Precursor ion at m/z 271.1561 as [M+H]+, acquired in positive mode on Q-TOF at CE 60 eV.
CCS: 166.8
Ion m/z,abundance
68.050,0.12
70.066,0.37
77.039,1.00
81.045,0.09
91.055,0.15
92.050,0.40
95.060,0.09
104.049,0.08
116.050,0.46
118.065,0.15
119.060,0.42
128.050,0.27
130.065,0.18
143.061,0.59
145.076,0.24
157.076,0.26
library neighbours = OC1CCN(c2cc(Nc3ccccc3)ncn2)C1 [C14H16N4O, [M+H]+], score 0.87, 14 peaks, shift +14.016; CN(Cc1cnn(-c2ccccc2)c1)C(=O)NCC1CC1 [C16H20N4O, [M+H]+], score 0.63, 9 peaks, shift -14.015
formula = C15H18N4O
fragments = 145.076 C9H9N2+; 143.061 C9H7N2+; 119.060 C7H7N2+; 95.060 C5H7N2+; 92.050 C6H6N+; 77.039 C6H5+; 70.066 C4H8N+; 68.050 C4H6N+
groups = alcohol; aniline nitrogen; benzene ring; pyrrolidine; pyrimidine
smiles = Cc1nc(Nc2ccccc2)cc(N2CCC(O)C2)n1
